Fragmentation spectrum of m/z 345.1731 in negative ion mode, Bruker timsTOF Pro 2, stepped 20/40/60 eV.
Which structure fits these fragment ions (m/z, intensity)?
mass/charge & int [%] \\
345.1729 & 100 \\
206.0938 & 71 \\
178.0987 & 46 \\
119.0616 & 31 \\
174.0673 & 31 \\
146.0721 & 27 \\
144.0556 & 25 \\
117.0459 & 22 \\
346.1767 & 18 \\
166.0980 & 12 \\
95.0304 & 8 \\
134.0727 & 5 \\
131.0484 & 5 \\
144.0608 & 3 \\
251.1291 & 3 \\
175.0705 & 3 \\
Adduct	[M-H]-
Formula	C18H23FN4O2
Smiles	COC1CC(c2ncc[nH]2)N(CC(=O)N(C)Cc2ccccc2F)C1
